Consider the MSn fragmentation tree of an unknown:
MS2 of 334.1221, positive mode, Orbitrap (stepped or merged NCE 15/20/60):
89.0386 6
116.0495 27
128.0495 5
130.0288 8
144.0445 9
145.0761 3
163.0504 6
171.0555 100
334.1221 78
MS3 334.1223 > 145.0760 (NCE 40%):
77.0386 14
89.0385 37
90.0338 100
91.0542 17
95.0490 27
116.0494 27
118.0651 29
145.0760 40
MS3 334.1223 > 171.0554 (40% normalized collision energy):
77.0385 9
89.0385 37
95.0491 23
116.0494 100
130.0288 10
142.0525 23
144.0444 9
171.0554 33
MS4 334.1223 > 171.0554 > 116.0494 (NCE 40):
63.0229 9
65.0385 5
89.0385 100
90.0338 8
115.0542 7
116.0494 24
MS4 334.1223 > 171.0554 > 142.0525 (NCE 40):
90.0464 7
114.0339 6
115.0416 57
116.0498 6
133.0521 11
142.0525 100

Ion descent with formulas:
C16H20N3O3S+ -(C7H11NO3S)-> C9H9N2+
C16H20N3O3S+ -(C6H13NO2S)-> C10H7N2O+ -(C2HNO)-> C8H6N+
C16H20N3O3S+ -(C6H13NO2S)-> C10H7N2O+ -(CHO)-> C9H6N2+
{"adduct": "[M+H]+", "formula": "C16H19N3O3S", "smiles": "O=C(NCC1CCCS(=O)(=O)C1)c1ccnn1-c1ccccc1"}
